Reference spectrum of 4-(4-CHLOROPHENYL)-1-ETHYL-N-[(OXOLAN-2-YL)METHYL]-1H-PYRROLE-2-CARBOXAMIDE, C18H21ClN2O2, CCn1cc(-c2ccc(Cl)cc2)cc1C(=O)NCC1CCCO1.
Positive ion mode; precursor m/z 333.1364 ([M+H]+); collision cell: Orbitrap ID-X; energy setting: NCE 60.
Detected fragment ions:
{[110.0598,36] C6H8NO+ / [125.0150,25] C7H6Cl+ / [137.0150,21] / [141.0697,24] / [142.0777,103] / [149.0152,72] / [154.0652,43] C11H8N+ / [167.0731,28] C12H9N+ / [168.0810,112] C12H10N+ / [169.0526,31] / [169.0888,383] C12H11N+ / [176.0264,153] C10H7ClN+ / [177.0468,79] / [182.0603,65] C12H8NO+ / [197.0837,70] / [204.0216,137] C11H7ClNO+ / [204.0578,322] C12H11ClN+ / [214.0423,71] C13H9ClN+ / [232.0530,1000] C13H11ClNO+}
